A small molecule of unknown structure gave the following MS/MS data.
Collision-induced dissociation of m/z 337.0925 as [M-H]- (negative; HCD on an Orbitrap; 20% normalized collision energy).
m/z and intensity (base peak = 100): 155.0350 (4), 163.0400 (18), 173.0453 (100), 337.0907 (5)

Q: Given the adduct [M-H]-, what is the neutral mass? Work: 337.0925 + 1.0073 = 338.0998 Da.
Mass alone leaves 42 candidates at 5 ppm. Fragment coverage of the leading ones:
C12H22F4O2S2 +0.1 ppm, 100%
C14H20F2O5S -0.5 ppm, 100%
C16H18O8 -1.2 ppm, 100%
C10H19N4O7P +1.9 ppm, 100%
Result: C16H18O8 (-1.2 ppm, RDBE 8). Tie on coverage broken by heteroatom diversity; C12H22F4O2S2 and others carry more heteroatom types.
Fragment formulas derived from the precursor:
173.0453 C7H9O5-, loss of C9H8O3
163.0400 C9H7O3-, loss of C7H10O5; coumarate
155.0350 C7H7O4-, loss of C9H10O4
NP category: Shikimates and Phenylpropanoids / Phenylpropanoids (C6-C3) / Cinnamic acids and derivatives
The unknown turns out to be 4-p-Coumaroylquinic acid; its formula is C16H18O8 and its SMILES is O=C(C=Cc1ccc(O)cc1)OC1C(O)CC(O)(C(=O)O)CC1O.
